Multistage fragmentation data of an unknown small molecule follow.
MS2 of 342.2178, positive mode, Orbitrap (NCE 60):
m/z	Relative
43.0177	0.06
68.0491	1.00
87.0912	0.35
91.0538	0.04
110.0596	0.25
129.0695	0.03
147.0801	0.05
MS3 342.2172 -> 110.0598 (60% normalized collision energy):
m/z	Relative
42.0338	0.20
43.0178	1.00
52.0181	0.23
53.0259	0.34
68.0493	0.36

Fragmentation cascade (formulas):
C20H28N3O2+ -(C14H20N2O)-> C6H8NO+
The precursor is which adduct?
[M+H]+
What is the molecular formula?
C20H27N3O2
Structure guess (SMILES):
Cc1noc(C)c1CN1CCN(C(=O)CCCc2ccccc2)CC1
